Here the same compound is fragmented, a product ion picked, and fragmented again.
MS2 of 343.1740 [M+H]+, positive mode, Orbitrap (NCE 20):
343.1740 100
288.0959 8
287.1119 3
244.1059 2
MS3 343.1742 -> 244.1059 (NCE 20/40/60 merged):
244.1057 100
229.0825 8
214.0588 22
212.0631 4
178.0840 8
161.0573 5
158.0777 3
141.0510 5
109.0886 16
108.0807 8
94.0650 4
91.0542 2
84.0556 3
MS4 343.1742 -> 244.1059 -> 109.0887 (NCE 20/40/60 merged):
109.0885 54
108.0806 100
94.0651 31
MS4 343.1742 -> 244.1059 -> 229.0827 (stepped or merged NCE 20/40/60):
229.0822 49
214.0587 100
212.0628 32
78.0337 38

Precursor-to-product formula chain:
C16H22F3N4O+ -(C5H9NO)-> C11H13F3N3+ -(CH3)-> C10H10F3N3+
1. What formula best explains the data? C16H21F3N4O
2. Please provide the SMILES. CC(C)CNC(=O)c1cc2nc(C(C)(C)C)cc(C(F)(F)F)n2n1
